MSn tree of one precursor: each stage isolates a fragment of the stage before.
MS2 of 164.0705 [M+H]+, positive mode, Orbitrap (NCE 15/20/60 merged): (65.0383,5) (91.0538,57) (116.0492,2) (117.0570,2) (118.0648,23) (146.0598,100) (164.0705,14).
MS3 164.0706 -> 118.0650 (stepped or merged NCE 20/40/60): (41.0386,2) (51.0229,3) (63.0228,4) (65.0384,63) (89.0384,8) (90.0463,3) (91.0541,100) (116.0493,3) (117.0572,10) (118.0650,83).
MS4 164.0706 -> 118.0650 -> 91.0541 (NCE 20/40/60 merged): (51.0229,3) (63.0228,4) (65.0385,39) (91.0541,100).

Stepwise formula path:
C9H10NO2+ -(CH2O2)-> C8H8N+ -(CHN)-> C7H7+
{"formula": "C9H9NO2", "smiles": "O=C(O)c1cccc2c1NCC2"}
